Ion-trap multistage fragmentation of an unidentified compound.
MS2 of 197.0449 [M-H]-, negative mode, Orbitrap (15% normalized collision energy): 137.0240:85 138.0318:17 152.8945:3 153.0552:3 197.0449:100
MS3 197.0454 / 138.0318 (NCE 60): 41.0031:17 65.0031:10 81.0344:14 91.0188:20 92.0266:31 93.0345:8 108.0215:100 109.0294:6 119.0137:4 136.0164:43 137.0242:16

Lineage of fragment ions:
C9H9O5-, minus C2H3O2 gives C7H6O3-
formula	C9H10O5
np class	Shikimates and Phenylpropanoids / Phenylpropanoids (C6-C3) / Cinnamic acids and derivatives
smiles	COc1cc(C(O)C(=O)O)ccc1O
name	Vanillylmandelic acid
reported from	Homo sapiens
